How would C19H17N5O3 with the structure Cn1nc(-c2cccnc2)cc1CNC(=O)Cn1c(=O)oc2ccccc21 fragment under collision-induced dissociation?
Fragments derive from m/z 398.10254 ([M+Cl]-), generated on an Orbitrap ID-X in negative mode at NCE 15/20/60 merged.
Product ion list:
msms = {120.04447: 1000, 362.12415: 878, 148.03922: 607, 118.02891: 60, 398.10031: 51, 134.02370: 51, 92.04964: 33, 170.07130: 28}
